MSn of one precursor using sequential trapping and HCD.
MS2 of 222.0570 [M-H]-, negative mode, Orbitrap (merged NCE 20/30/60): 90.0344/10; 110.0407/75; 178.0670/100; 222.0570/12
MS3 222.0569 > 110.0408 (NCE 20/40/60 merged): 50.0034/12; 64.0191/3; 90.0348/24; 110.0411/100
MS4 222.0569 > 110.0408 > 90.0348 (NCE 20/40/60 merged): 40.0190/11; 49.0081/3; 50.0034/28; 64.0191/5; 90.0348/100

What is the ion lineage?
C11H9FNO3- -(C5H4O3)-> C6H5FN- -(FH)-> C6H4N-
- Which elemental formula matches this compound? C11H10FNO3
- What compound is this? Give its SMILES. c1(NC(=O)C2(C(=O)O)CC2)cccc(F)c1
